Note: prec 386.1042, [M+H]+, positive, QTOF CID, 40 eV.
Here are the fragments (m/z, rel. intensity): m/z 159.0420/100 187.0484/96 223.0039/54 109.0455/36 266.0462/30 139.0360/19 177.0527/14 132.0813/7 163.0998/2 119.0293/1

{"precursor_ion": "C18H19F3NO3S+", "formula": "C18H18F3NO3S", "rdbe": "9", "groups": "sulfonamide, benzene ring, morpholine, trifluoromethyl", "smiles": "O=S(=O)(c1ccc(CC(F)(F)F)cc1)N1CCOCC1c1ccccc1"}
